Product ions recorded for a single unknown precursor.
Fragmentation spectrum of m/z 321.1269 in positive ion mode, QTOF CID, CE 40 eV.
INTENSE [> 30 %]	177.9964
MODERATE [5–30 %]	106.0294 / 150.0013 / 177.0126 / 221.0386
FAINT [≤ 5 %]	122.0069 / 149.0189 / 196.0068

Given [M+H]+, one obtains M = 321.1269 - 1.0073 = 320.1196 Da.
Taking C16H20N2O3S from the 55 candidates at 10 ppm (+0.5 ppm error, RDBE 8).
Product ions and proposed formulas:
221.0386 C10H9N2O2S+, loss of C6H12O
177.9964 C8H4NO2S+, loss of C8H17NO
177.0126 C8H5N2OS+, loss of C8H16O2
150.0013 C7H4NOS+, loss of C9H17NO2
106.0294 C6H4NO+, loss of C10H17NO2S
Everything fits CC(C)CC1COCCN1C(=O)c1csc(-c2ccoc2)n1, a C16H20N2O3S molecule.
